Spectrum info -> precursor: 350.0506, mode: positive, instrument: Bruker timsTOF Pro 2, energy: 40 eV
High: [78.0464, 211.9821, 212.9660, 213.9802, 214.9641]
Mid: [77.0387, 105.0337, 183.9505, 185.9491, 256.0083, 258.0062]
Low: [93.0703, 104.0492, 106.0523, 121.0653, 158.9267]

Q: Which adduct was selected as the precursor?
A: [M+H]+
Q: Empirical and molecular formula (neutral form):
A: C15H16BrN3O2
Q: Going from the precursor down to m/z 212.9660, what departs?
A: C8H11NO
Q: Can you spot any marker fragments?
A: 77.0387 = phenyl
Q: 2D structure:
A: O=C(NCCOc1ccccc1)c1[nH]nc(C2CC2)c1Br
